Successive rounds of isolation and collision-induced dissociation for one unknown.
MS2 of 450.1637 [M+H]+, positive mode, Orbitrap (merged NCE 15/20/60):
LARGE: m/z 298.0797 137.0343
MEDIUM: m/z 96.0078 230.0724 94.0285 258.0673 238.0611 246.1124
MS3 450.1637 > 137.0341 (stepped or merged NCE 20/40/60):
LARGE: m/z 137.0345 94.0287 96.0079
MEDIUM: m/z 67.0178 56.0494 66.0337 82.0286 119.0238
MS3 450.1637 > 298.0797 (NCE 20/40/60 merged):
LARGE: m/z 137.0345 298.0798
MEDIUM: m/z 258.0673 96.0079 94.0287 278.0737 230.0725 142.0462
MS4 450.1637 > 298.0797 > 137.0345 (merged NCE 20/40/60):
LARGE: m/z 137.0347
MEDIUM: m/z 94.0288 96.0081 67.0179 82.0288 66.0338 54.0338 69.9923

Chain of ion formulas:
C22H23F3N3O4+ -(C16H18F3NO2)-> C6H5N2O2+
C22H23F3N3O4+ -(C9H12O2)-> C13H11F3N3O2+ -(C7H6F3N)-> C6H5N2O2+
1. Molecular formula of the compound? C22H22F3N3O4
2. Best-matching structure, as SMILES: COCCOc1ccc(C2NC(=O)NC(C)=C2C(=O)Nc2ccccc2C(F)(F)F)cc1
